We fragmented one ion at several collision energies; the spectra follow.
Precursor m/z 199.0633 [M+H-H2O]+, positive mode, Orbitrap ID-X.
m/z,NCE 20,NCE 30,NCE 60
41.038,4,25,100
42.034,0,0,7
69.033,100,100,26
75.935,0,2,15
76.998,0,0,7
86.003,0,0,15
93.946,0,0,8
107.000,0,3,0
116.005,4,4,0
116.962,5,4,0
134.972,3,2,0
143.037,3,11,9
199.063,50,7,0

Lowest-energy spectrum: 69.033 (C4H5O+) on top. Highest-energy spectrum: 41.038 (C3H5+) on top.
Question: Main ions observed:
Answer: 143.037 C6H8ClN2+, 69.033 C4H5O+, 41.038 C3H5+
Question: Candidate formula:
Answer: C9H13ClN2O2
Question: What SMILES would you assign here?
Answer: Cc1nn(CC(C)C(=O)O)c(C)c1Cl
